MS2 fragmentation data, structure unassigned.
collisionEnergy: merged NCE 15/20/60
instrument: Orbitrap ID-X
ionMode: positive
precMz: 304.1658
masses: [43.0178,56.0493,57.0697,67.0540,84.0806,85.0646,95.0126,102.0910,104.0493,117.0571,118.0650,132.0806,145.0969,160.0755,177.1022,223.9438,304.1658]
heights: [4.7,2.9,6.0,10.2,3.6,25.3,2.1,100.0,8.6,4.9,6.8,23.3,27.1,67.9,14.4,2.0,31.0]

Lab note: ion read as [M+H]+, so M = 304.1658 - 1.0073 = 303.1585 Da.
5 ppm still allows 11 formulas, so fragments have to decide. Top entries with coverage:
C16H21N3O3 +0.8 ppm, 99%
C9H21N9OS -1.5 ppm, 63%
C13H22FN3O4 -3.0 ppm, 59%
C10H22N7O2P +4.2 ppm, 77%
C14H26NO4P -4.7 ppm, 50%
Most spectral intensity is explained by C16H21N3O3; it sits at +0.8 ppm with RDBE 8.
Assign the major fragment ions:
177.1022 C10H13N2O+, loss of C6H9NO2
160.0755 C10H10NO+, loss of C6H12N2O2
145.0969 C6H13N2O2+, loss of C10H9NO
132.0806 C9H10N+, loss of C7H12N2O3
118.0650 C8H8N+, loss of C8H14N2O3
104.0493 C7H6N+, loss of C9H16N2O3
102.0910 C5H12NO+, loss of C11H10N2O2
85.0646 C5H9O+, loss of C11H13N3O2
67.0540 C5H7+, loss of C11H15N3O3
Substructure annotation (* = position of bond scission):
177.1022 *NC1CC(=O)N(c2ccccc2)C1
160.0755 *C1CC(=O)N(c2ccccc2)C1
145.0969 *NC(=O)NCC1CCCO1
104.0493 *CN(*)c1ccccc1
Compound: C1COC(CNC(=O)NC2CC(=O)N(c3ccccc3)C2)C1; Formula: C16H21N3O3
Stereochemistry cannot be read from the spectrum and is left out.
